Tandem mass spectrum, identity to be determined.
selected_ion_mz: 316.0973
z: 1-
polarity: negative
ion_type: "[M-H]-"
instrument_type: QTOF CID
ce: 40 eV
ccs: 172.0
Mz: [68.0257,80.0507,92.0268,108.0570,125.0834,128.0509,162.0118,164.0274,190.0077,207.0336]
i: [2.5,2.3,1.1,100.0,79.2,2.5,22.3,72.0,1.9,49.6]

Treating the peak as [M-H]- leaves a neutral of 316.0973 + 1.0073 = 317.1046 Da.
At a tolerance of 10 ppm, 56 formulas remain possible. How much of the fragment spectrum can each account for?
C10H13F2N7O3 -0.7 ppm, 100%
C15H16ClN5O +0.8 ppm, 100%
C20H15NO3 -1.9 ppm, 100%
Fragment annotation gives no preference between C15H16ClN5O and C20H15NO3; C15H16ClN5O is the formula (+0.8 ppm, RDBE 10).
Main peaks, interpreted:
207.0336 C10H8ClN2O-, loss of C5H7N3
164.0274 C9H7ClN-, loss of C6H8N4O
162.0118 C9H5ClN-, loss of C6H10N4O
125.0834 C5H9N4-, loss of C10H6ClNO
108.0570 C5H6N3-, loss of C10H9ClN2O
Annotated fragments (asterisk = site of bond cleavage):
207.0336 *NC(=O)Cc1c[nH]c2cc(Cl)ccc12
164.0274 *Cc1c[nH]c2cc(Cl)ccc12
162.0118 *Cc1c[nH]c2cc(Cl)ccc12
125.0834 *NC(C)(C)c1nnc[nH]1
Compound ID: 2-(6-chloro-1H-indol-3-yl)-N-[2-(4H-1,2,4-triazol-3-yl)propan-2-yl]acetamide; molecular formula C15H16ClN5O; SMILES CC(C)(NC(=O)Cc1c[nH]c2cc(Cl)ccc12)c1nnc[nH]1
